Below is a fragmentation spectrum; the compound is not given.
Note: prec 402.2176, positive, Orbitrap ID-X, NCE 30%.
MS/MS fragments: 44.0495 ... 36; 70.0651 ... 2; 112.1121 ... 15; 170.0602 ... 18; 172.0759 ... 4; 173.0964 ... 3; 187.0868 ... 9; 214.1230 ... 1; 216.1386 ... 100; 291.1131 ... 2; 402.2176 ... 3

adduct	[M+H]+
formula	C25H27N3O2
smiles	Cc1nc2ccccc2cc1C(=O)NC1CC2(CCN(C)CC2)Oc2ccccc21
